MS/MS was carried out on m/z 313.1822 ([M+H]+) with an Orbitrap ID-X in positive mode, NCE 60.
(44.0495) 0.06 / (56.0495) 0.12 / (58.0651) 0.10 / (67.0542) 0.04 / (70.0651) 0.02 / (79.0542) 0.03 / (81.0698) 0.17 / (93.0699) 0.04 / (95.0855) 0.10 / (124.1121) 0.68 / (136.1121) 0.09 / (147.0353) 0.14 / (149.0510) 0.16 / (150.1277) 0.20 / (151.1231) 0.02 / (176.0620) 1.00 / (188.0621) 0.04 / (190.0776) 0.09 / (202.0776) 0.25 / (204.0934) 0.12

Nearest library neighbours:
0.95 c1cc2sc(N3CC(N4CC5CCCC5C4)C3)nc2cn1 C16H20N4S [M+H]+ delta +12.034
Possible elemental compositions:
C18H21FN4 (-0.3 ppm), C12H29ClN4OS (-0.4 ppm), C8H19F3N10 (+1.0 ppm), C17H28O3S (-3.2 ppm), C15H22F2N4O (-4.0 ppm); 13 CHNOPSFCl formulas within 5 ppm
Give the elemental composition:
C18H21FN4
For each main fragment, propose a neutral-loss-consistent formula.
202.0776 C11H9FN3+, 176.0620 C9H7FN3+, 150.1277 C10H16N+, 124.1121 C8H14N+, 81.0698 C6H9+
Structure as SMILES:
Fc1ccc2ncnc(N3CC(N4CC5CCCC5C4)C3)c2c1
